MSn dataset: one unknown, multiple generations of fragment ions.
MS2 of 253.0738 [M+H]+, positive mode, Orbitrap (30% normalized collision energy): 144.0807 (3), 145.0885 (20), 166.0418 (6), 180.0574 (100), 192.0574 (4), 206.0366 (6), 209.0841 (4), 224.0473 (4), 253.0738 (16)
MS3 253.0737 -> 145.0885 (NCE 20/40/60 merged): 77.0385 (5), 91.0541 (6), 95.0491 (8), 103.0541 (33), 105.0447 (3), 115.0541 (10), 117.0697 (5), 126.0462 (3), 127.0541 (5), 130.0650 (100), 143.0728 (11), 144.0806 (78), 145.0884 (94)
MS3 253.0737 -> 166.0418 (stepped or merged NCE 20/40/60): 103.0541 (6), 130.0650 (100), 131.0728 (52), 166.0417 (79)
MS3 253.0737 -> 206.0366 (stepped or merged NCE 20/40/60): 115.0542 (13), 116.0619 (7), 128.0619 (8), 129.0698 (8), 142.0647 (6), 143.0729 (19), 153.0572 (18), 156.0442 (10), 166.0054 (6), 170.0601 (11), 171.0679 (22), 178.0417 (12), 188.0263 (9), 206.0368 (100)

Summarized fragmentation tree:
C12H14ClN2O2+ -(C2H3ClNO2)-> C10H11N+
C12H14ClN2O2+ -(C3H5NO2)-> C9H9ClN+
C12H14ClN2O2+ -(CH5NO)-> C11H9ClNO+
- Elemental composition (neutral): C12H13ClN2O2
- Structure, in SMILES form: O=C1Nc2ccc(Cl)cc2C2(CCNCC2)O1
